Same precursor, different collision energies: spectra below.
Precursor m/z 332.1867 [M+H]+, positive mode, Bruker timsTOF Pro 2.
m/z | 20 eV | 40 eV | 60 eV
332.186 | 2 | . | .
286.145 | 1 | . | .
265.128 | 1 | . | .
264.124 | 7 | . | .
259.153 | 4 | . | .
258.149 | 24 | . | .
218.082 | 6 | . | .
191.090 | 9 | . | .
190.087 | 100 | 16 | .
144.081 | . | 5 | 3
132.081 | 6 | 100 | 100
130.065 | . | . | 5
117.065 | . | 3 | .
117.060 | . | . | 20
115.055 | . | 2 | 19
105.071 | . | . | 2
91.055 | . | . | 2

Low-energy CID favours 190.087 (C11H12NO2+), whereas high-energy CID favours 132.081 (C9H10N+).
Formula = C19H25NO4
Smiles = CCOC(=O)C1(NC(=O)COC2CCCC2)Cc2ccccc2C1
